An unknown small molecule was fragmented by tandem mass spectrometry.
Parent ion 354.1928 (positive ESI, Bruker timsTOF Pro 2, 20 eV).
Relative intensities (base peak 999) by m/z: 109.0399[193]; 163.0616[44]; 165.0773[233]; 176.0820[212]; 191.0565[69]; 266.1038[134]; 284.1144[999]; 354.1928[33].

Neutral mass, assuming [M+H]+: 354.1928 - 1.0073 = 353.1855 Da.
Formula: C19H23N5O2, +1.0 ppm, RDBE 11 (one of 34 candidates at 10 ppm).
Explaining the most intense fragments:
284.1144 C14H14N5O2+, loss of C5H10
266.1038 C14H12N5O+, loss of C5H12O
191.0565 C8H7N4O2+, loss of C11H17N
176.0820 C9H10N3O+, loss of C10H14N2O
165.0773 C7H9N4O+, loss of C12H15NO
163.0616 C7H7N4O+, loss of C12H17NO
Substructures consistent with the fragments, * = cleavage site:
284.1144 *n1nc(C)cc1-c1nc(CC(=O)Nc2ccccc2)no1
191.0565 *C(=O)Cc1noc(-c2cc(C)nn2*)n1
165.0773 *Cc1noc(-c2cc(C)nn2*)n1
163.0616 *Cc1noc(-c2cc(C)nn2*)n1
Compound: CCC(CC)n1nc(C)cc1-c1nc(CC(=O)Nc2ccccc2)no1; Formula: C19H23N5O2
